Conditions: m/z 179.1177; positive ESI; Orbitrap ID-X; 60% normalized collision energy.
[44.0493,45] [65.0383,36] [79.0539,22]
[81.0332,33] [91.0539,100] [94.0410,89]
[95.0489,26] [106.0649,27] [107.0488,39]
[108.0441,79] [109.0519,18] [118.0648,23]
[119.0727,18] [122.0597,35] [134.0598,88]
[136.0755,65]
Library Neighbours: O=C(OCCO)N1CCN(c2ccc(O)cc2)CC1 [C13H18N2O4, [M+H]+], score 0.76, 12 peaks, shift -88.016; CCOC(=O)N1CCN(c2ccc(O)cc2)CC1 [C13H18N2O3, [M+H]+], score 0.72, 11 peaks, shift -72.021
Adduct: [M+H]+
Candidate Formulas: C10H14N2O (-1.1 ppm)
Formula: C10H14N2O
Fragments: 136.0755 C8H10NO+, 134.0598 C8H8NO+, 108.0441 C6H6NO+, 94.0410 C6H6O+, 44.0493 C2H6N+
Groups: phenol; secondary amine; aniline nitrogen; benzene ring; piperazine
Smiles: Oc1ccc(N2CCNCC2)cc1
Name: 1-(4-Hydroxyphenyl)piperazine
